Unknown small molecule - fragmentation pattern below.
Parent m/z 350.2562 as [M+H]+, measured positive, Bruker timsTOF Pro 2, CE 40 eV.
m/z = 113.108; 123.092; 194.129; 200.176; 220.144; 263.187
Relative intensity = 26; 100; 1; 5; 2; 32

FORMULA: C18H31N5O2
SMILES: Cc1n[nH]c(C)c1C(C)C(=O)N1CCN(C(C)C(=O)NC(C)C)CC1
NAME: 2-{4-[2-(3,5-dimethyl-1H-pyrazol-4-yl)propanoyl]piperazin-1-yl}-N-(propan-2-yl)propanamide
